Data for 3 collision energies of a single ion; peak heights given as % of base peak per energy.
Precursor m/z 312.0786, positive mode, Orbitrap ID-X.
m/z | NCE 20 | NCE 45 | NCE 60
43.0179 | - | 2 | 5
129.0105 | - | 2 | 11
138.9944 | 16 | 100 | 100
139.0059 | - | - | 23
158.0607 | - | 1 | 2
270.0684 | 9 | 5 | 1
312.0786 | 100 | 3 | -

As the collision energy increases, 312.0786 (C18H15ClNO2+) gives way to 138.9944 (C7H4ClO+) as the dominant ion.
Adduct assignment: [M+H]+
Main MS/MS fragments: 138.9944 C7H4ClO+
Molecular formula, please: C18H14ClNO2
Structure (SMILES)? CC(=O)c1c(C)c(C(=O)c2ccc(Cl)cc2)n2ccccc12
What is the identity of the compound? 1-[3-(4-chlorobenzoyl)-2-methyl-1-indolizinyl]ethanone
